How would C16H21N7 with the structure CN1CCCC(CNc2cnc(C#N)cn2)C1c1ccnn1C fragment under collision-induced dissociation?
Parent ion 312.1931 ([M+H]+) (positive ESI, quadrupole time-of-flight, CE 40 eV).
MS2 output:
dominant: 93.0468; 104.0262
intermediate: 95.0609
CCS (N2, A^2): 196.3
